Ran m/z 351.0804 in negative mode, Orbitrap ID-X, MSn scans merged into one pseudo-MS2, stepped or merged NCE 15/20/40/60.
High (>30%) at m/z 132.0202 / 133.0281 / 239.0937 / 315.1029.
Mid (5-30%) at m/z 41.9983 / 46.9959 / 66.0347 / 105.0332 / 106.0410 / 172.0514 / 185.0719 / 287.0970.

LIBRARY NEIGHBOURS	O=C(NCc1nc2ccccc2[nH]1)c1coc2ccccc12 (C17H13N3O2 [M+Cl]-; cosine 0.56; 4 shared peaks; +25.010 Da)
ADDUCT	[M+Cl]-
CANDIDATE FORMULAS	C16H19F3OS (+0.4 ppm), C14H16N6OS (+1.2 ppm), C11H23ClFN2O3P (-2.8 ppm), C21H16O3 (+3.3 ppm), C13H21ClN4OS (-4.6 ppm); 31 CHNOPSFCl formulas within 5 ppm
FORMULA	C14H16N6OS
NEUTRAL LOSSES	ClH (hydrogen chloride) to 315.1029
SMILES	CSCCC(C(=O)Nc1ccn2nnnc2c1)n1cccc1
